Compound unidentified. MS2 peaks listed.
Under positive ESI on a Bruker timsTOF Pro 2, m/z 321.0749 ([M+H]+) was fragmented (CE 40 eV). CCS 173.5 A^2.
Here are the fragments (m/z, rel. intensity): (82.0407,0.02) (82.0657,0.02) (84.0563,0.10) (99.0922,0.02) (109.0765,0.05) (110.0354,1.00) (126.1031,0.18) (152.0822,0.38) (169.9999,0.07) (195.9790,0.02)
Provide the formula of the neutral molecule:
C10H11F3N6OS
SMILES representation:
CCCn1cc(NC(=O)Nc2nnc(C(F)(F)F)s2)cn1
